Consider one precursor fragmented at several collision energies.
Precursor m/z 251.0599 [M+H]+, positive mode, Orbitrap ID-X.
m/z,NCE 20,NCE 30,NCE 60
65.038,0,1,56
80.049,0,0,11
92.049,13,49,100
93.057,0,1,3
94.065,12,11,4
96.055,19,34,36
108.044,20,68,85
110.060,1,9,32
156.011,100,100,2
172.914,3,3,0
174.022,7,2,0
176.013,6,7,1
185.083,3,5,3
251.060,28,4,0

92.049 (C6H6N+) becomes the base peak at high energy, while 156.011 (C6H6NO2S+) holds that role at low energy.
Major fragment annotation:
156.011 C6H6NO2S+, 96.055 C4H6N3+, 94.065 C6H8N+, 92.049 C6H6N+
Assigned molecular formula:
C10H10N4O2S
Chemical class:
Benzenoids > Benzene and substituted derivatives > Benzenesulfonamides
Which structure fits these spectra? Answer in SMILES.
c1(S(=O)(=O)Nc2ncccn2)ccc(N)cc1
Identify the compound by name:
sulfadiazine
